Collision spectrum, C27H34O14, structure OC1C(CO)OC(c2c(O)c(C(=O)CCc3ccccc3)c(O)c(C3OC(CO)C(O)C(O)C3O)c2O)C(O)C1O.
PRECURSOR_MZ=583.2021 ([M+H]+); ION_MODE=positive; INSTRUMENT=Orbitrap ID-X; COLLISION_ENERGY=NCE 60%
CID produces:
MEDIUM (5-30%):
115.0539 151.0386 157.0645 163.0387 205.0494 217.0493
LARGE (above 30% of base peak):
91.0539 105.0695
